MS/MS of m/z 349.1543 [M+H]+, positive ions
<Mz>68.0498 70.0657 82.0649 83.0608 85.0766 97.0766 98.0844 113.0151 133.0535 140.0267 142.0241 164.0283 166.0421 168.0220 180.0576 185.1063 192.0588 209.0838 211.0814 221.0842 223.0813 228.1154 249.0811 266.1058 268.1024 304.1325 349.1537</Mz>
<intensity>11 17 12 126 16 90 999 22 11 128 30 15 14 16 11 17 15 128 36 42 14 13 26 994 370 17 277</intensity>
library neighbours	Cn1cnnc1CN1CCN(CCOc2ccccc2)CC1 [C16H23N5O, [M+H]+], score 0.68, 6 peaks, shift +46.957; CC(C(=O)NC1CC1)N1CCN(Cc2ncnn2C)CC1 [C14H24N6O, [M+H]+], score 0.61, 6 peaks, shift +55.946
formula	C16H21ClN6O
smiles	Cn1cnnc1CN1CCN(C(C(N)=O)c2ccc(Cl)cc2)CC1
instrument	Bruker timsTOF Pro 2
collision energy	20/40/60 eV combined
ccs	178.6
